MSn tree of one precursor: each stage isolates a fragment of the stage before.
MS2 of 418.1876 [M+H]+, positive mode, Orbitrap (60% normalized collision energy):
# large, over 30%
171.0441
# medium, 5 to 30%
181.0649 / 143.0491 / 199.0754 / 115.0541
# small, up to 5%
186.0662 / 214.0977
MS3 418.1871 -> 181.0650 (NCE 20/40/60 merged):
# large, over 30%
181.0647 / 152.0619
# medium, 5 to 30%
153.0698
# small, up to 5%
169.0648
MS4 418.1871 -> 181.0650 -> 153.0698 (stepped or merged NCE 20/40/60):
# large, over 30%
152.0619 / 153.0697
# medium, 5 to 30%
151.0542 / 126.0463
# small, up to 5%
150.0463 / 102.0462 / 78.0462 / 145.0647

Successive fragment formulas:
C23H24N5O3+ -(C10H15N5O2)-> C13H9O+ -(CO)-> C12H9+
Formula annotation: C23H23N5O3. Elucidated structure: CCOc1ccc2ccccc2c1C(=O)Nc1cc(C)nn1-c1nc(=O)cc(CC)[nH]1.
